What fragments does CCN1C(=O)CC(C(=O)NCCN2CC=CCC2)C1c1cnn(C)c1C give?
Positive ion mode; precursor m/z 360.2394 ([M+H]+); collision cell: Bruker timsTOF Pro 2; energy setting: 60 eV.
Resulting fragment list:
- ABUNDANT (above 30% of base peak): 99.0554 [C4H7N2O+], 133.0766 [C8H9N2+], 135.0922 [C8H11N2+], 161.0713 [C9H9N2O+], 204.1135 [C11H14N3O+]
- LESS ABUNDANT (5-30%): 109.0766 [C6H9N2+], 110.0967 [C7H12N+], 152.1186 [C8H14N3+]
Collision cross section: 193.1
